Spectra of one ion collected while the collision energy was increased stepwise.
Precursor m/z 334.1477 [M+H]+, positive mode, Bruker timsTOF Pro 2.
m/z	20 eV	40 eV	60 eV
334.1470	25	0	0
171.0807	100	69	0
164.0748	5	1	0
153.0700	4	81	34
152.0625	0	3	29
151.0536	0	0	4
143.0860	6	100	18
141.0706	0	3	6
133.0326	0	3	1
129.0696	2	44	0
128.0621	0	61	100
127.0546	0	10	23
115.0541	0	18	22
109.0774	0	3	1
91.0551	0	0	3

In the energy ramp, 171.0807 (C12H11O+) starts as the base peak and 128.0621 (C10H8+) ends as it.
Fragments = 171.0807 C12H11O+, 153.0700 C12H9+, 152.0625 C12H8+, 143.0860 C11H11+, 129.0696 C10H9+, 128.0621 C10H8+, 127.0546 C10H7+, 115.0541 C9H7+
Formula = C18H23NO3S
Smiles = CN(CC1CCS(=O)(=O)C1)C(=O)C1CC12CCc1ccccc12
